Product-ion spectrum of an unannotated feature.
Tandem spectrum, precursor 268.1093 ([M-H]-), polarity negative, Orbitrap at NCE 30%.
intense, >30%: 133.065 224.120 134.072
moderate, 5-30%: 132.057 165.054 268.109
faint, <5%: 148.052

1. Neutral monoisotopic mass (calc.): 269.1164
2. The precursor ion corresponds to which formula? C15H14N3O2-
3. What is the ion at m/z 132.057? C7H6N3-
4. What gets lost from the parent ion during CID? CO2 (carbon dioxide) to 224.120
5. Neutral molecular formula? C15H15N3O2
6. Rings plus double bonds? 10
7. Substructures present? carboxylic acid, benzene ring, pyrimidine
8. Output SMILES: O=C(O)c1cccc(CNc2ncnc3c2CCC3)c1
